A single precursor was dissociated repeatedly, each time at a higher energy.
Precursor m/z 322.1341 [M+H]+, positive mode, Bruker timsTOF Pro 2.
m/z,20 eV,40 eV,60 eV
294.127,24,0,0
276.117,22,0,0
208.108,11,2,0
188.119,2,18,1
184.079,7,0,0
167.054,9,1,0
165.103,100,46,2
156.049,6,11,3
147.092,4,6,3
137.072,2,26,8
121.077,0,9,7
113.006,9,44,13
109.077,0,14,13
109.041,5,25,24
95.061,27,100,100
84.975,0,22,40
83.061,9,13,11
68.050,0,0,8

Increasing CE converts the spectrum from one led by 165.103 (C9H13N2O+) to one led by 95.061 (C5H7N2+).
Which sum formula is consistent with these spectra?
C14H19N5O2S
Q: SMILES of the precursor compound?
CCc1nnsc1C(=O)NC1CCCOC1c1cnn(C)c1
